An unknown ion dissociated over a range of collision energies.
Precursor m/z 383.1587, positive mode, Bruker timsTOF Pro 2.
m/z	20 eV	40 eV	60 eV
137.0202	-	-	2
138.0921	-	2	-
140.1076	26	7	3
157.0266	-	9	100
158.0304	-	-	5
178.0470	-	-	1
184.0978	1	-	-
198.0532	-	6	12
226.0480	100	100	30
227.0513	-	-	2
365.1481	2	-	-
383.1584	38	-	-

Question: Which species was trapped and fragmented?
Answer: [M+H]+
Question: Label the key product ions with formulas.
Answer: 226.0480 C11H7F3NO+; 198.0532 C10H7F3N+; 140.1076 C8H14NO+
Question: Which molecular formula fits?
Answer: C19H21F3N2O3
Question: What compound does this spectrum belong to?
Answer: 3-{1-[1-methyl-5-(trifluoromethyl)-1H-indole-2-carbonyl]piperidin-2-yl}propanoic acid
Question: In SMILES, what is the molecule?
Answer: Cn1c(C(=O)N2CCCCC2CCC(=O)O)cc2cc(C(F)(F)F)ccc21
